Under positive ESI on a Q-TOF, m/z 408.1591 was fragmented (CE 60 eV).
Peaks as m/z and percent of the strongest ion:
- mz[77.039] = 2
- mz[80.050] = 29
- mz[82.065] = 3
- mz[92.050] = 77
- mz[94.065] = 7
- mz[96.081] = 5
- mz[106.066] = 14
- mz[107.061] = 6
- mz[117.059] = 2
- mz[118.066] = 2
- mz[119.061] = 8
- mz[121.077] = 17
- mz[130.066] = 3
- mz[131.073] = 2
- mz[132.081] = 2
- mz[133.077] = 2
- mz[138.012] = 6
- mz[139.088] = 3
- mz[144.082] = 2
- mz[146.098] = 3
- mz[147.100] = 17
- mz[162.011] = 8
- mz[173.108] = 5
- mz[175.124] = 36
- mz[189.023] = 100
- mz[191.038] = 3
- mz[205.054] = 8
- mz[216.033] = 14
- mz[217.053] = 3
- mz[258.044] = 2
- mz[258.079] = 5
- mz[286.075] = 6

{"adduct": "[M+H]+", "formula": "C22H22ClN5O", "smiles": "O=C(NC1CCN(Cc2ccncc2)CC1)c1ccnc(-c2ccc(Cl)cc2)n1"}
